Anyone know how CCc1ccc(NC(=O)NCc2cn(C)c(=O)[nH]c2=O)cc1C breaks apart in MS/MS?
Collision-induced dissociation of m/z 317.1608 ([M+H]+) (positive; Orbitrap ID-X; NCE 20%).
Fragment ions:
HIGH: 139.0502 [C6H7N2O2+] | MID: 156.0767 [C6H10N3O2+] / 136.1120 [C9H14N+] | LOW: 96.0442 / 300.1356 [C16H18N3O3+]
